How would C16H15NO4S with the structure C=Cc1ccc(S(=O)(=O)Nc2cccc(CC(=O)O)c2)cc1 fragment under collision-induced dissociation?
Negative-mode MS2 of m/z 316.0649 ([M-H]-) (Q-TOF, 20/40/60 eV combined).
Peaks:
103.055 8
119.050 5
167.017 10
208.114 19
272.076 100
